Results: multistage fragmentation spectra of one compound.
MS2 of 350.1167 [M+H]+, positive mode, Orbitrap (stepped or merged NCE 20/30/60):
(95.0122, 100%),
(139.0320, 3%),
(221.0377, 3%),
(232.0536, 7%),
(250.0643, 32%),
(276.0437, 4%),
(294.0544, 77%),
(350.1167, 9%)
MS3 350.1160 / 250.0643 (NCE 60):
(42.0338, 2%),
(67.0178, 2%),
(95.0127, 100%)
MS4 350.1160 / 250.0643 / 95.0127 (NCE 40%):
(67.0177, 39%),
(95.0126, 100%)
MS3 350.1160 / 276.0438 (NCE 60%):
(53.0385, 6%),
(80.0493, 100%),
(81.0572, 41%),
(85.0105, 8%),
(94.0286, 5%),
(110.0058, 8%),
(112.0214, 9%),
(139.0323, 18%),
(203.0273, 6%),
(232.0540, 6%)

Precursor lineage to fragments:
C16H20N3O4S+, minus C5H8O2 gives C11H12N3O2S+, minus C6H9N3S gives C5H3O2+
C16H20N3O4S+, minus C4H10O gives C12H10N3O3S+
{"formula": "C16H19N3O4S", "smiles": "CC(C)(C)OC(=O)N1CCc2nc(NC(=O)c3ccoc3)sc2C1"}
